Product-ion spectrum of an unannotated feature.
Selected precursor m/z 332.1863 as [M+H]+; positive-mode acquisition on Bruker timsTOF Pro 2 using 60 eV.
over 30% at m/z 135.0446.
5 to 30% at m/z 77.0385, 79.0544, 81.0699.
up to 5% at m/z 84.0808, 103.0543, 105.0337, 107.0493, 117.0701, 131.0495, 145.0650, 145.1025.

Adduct [M+H]+ -> M = 332.1863 - 1.0073 = 331.1790 Da
Candidates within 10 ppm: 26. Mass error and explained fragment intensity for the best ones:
C19H25NO4 +2.0 ppm, 99%
C12H22FN7O3 +6.7 ppm, 96%
C14H23F2N5O2 -8.9 ppm, 96%
C17H24F3NO2 +9.4 ppm, 96%
Best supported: C19H25NO4, mass error +2.0 ppm, RDBE 8.
Fragment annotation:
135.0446 C8H7O2+, loss of C11H19NO2
105.0337 C7H5O+, loss of C12H21NO3
81.0699 C6H9+, loss of C13H17NO4
79.0544 C6H7+, loss of C13H19NO4
77.0385 C6H5+, loss of C13H21NO4; phenyl
Everything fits O=C(N1CCC(O)CC1)C1(c2ccc3c(c2)OCO3)CCCCC1, a C19H25NO4 molecule.
